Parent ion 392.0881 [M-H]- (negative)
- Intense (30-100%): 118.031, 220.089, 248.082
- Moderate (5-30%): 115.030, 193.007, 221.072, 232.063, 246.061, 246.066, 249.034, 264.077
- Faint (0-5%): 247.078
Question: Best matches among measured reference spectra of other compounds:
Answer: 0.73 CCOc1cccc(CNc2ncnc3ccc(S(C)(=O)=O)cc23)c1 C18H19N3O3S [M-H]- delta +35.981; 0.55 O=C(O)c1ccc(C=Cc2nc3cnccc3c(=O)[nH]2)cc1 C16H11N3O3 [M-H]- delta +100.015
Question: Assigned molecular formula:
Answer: C18H17F2N3O3S
Question: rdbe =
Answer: 11
Question: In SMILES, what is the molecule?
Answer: CS(=O)(=O)c1ccc2ncnc(NCc3cccc(OCC(F)F)c3)c2c1
Question: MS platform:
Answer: Bruker timsTOF Pro 2
Question: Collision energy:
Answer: 60 eV
Question: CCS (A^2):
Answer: 195.6
